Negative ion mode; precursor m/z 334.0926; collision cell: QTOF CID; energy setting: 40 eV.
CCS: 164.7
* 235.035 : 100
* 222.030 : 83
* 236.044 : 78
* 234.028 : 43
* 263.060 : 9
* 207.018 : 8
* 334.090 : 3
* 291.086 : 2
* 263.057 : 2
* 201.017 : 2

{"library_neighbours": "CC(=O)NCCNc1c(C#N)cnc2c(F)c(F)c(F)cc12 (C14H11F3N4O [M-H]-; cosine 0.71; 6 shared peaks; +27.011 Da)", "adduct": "[M-H]-", "neutral_mass": "335.0994", "candidate_formulas": "C15H12F3N5O (+1.4 ppm), C14H23Cl2N3S (+2.7 ppm), C12H14ClN9O (-3.3 ppm), C9H22NO10P (+5.2 ppm); 72 CHNOPSFCl formulas within 10 ppm", "formula": "C15H12F3N5O", "fragments": "236.044 C11H5F3N3-, 234.028 C11H3F3N3-, 222.030 C10H3F3N3-", "smiles": "N#Cc1cnc2c(F)c(F)c(F)cc2c1N1CCNC(C(N)=O)C1", "name": "4-(3-cyano-6,7,8-trifluoroquinolin-4-yl)piperazine-2-carboxamide"}
